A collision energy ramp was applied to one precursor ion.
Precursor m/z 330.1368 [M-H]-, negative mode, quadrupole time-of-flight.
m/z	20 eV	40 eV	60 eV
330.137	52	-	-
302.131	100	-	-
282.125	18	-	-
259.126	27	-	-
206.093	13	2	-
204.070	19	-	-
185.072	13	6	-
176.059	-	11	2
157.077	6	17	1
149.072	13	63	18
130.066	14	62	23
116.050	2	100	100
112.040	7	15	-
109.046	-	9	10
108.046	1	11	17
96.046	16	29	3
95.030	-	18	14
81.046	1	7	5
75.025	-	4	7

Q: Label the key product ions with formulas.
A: 302.131 C16H17FN3O2-, 282.125 C16H16N3O2-, 206.093 C10H12N3O2-, 157.077 C10H9N2-, 112.040 C5H6NO2-, 109.046 C7H6F-, 108.046 C6H6NO-, 96.046 C5H6NO-
Q: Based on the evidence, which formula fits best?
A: C16H18FN5O2
Q: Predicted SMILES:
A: Cc1c(NC(=O)C2(C)CNC(=O)C2)nnn1Cc1ccccc1F
Q: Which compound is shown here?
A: N-{1-[(2-fluorophenyl)methyl]-5-methyl-1H-1,2,3-triazol-4-yl}-3-methyl-5-oxopyrrolidine-3-carboxamide
